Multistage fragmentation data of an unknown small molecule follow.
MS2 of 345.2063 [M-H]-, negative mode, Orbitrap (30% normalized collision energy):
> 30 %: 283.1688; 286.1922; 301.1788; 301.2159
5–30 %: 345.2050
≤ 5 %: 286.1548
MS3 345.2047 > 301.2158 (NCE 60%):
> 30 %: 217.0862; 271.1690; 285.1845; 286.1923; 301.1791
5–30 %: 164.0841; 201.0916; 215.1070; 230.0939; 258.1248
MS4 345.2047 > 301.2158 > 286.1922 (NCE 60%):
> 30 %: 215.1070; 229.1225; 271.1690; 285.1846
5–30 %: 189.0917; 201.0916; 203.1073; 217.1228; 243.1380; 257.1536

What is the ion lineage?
C21H29O4- -(CO2)-> C20H29O2- -(CH3)-> C19H26O2-
{"formula": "C21H30O4", "class": "Prenol lipids / Diterpenoids", "smiles": "c12cc(C(C)C)c(OC)c(O)c1C1(C(=O)O)CCCC(C)(C)C1CC2", "name": "12-O-Methylcarnosic acid"}
